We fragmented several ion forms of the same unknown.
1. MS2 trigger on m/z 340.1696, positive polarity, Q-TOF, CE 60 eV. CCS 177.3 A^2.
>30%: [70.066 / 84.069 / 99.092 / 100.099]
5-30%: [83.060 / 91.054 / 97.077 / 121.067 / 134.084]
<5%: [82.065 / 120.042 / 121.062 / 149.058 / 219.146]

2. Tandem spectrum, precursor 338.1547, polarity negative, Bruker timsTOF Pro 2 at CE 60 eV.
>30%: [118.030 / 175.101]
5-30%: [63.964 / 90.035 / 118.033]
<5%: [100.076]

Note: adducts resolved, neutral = 339.1623 from 340.1696 as [M+H]+, 339.1620 from 338.1547 as [M-H]-.
1. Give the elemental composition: C16H25N3O3S
2. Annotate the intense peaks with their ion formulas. from the [M-H]- precursor, 175.101 C11H13NO-, 118.033 C4H8NOS-, 118.030 C7H4NO-, 90.035 C6H4N-, 63.964 O2S-
3. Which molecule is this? 2,2-dimethyl-N-{3-[(4-methylpiperazin-1-yl)sulfonyl]phenyl}propanamide
4. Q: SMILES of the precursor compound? O=C(Nc1cccc(S(=O)(=O)N2CCN(C)CC2)c1)C(C)(C)C
